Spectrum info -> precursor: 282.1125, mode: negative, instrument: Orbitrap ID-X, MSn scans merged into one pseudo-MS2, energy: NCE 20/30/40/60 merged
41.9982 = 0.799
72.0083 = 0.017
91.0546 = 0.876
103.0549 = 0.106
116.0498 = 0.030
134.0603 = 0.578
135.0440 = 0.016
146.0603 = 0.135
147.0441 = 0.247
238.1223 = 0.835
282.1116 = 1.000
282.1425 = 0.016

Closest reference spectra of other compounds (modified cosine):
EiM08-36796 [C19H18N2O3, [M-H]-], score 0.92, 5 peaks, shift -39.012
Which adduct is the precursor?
[M-H]-
Formula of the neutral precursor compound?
C17H17NO3
Which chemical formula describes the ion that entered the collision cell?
C17H16NO3-
Key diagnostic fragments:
41.9982 = cyanate
Notes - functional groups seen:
carboxylic acid; amide; benzene ring
What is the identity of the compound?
p-toluic-acid L-phenylalanine
Best-matching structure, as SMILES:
c1(C(=O)NC(Cc2ccccc2)C(=O)O)ccc(C)cc1
